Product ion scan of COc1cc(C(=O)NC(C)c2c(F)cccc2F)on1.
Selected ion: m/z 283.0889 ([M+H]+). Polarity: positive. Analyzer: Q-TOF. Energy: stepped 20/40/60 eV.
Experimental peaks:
msms = [(74.0160, 3), (75.0240, 10), (95.0302, 3), (101.0394, 46), (121.0456, 28), (126.0194, 15, "C5H4NO3+"), (129.0456, 5), (141.0517, 100, "C8H7F2+"), (143.0461, 37, "C5H7N2O3+")]
